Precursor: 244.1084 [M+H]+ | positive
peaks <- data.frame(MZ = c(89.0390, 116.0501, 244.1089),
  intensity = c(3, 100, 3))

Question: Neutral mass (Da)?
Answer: 243.1008
Question: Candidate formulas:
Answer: C13H13N3O2 (+1.4 ppm), C10H14FN3O3 (-3.3 ppm), C5H18ClN7S (-8.9 ppm); 13 CHNOPSFCl formulas within 10 ppm
Question: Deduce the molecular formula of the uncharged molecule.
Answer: C13H13N3O2
Question: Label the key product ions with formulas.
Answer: 116.0501 C8H6N+
Question: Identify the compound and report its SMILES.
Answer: CC(C)c1noc(=O)n1Cc1cccc(C#N)c1
Question: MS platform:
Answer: Bruker timsTOF Pro 2
Question: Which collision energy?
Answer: 20 eV
Question: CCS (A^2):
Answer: 159.2
